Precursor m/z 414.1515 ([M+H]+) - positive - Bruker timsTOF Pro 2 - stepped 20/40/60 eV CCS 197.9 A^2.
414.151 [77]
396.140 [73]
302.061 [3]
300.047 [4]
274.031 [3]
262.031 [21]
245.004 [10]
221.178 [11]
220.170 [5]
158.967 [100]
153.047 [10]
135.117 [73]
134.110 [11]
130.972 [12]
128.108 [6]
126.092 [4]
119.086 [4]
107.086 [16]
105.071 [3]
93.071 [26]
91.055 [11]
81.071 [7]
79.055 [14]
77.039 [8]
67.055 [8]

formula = C20H28ClNO4S
fragments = 396.140 C20H27ClNO3S+; 158.967 C6H4ClOS+; 135.117 C10H15+
groups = amide; sulfone; benzene ring; aryl chloride
name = 2-(4-chlorobenzenesulfonyl)-2-methyl-N-({1-oxaspiro[4.5]decan-2-yl}methyl)propanamide
smiles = CC(C)(C(=O)NCC1CCC2(CCCCC2)O1)S(=O)(=O)c1ccc(Cl)cc1
